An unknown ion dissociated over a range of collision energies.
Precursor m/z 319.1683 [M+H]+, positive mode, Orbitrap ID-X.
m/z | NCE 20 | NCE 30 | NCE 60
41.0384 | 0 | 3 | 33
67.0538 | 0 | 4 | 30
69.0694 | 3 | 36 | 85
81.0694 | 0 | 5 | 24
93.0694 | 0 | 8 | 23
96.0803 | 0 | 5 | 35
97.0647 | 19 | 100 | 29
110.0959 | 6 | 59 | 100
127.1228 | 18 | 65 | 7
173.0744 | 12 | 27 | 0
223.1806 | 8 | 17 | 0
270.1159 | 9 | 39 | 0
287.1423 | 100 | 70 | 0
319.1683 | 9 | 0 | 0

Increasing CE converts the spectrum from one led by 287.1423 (C13H23N2O3S+) to one led by 110.0959 (C7H12N+).
1. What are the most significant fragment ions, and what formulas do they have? 287.1423 C13H23N2O3S+, 270.1159 C13H20NO3S+, 173.0744 C7H13N2OS+, 127.1228 C7H15N2+, 110.0959 C7H12N+, 97.0647 C6H9O+, 96.0803 C6H10N+, 93.0694 C7H9+
2. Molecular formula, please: C14H26N2O4S
3. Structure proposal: COC1(CS(=O)(=O)N2CC3CCCC3(N)C2)CCOCC1
